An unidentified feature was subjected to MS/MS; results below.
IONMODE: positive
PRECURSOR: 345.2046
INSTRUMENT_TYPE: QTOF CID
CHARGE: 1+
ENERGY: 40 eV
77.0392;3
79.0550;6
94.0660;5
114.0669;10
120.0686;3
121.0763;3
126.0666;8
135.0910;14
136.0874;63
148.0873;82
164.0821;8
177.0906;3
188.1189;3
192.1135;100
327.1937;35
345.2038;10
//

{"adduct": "[M+H]+", "formula": "C17H24N6O2", "rdbe": "9", "smiles": "Cn1nc(C2CC(O)C(CNc3cc4c(nn3)CCC4)C2)n(C)c1=O"}
